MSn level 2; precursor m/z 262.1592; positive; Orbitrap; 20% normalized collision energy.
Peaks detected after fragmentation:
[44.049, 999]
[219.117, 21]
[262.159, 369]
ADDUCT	[M+H]+
FORMULA	C19H19N
FRAGMENTS	44.049 C2H6N+
CLASS	Dibenzocycloheptenes
SMILES	CN1CCC2=C(C1)c1ccccc1Cc1ccccc12
NAME	Setiptiline
